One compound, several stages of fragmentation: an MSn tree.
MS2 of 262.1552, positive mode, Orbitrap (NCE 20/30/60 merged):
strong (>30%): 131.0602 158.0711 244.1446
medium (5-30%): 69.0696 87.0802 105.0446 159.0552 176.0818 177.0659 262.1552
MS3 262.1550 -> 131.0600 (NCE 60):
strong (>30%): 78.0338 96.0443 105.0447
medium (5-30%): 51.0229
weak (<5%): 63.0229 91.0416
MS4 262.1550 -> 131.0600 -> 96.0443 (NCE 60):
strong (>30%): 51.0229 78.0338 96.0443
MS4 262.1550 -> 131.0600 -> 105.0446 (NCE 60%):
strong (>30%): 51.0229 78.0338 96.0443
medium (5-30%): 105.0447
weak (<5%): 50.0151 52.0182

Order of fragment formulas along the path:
C14H20N3O2+ -(C6H13NO2)-> C8H7N2+ -(C2H2)-> C6H5N2+
adduct	[M+H]+
formula	C14H19N3O2
smiles	CC(O)C(C)(C)NC(=O)Cc1cn2ccccc2n1
